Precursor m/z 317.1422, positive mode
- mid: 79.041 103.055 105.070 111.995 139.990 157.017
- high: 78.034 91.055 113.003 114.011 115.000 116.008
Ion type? [M+H]+
Which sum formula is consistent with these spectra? C18H21ClN2O
Label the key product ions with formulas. 157.017 C6H6ClN2O+; 114.011 C5H5ClN+; 105.070 C8H9+; 91.055 C7H7+; 78.034 C5H4N+
Propose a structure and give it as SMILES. CC(C)(C)C(Cc1ccccc1)NC(=O)c1ccncc1Cl
Which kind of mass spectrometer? Bruker timsTOF Pro 2
CE: 60 eV
CCS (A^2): 178.0
